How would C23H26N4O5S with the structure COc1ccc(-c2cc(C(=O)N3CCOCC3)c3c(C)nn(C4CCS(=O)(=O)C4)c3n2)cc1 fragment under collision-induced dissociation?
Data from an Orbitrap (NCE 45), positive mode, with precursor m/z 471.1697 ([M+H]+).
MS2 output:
119.0162 | 61 = C4H7O2S+ / 238.0977 | 58 = C14H12N3O+ / 240.1132 | 28 = C14H14N3O+ / 266.0925 | 70 = C15H12N3O2+ / 353.1610 | 999 = C19H21N4O3+ /
356.1067 | 90 = C18H18N3O3S+ / 379.1768 | 41 = C21H23N4O3+ / 384.1018 | 36 = C19H18N3O4S+ / 471.1701 | 107 = C23H27N4O5S+
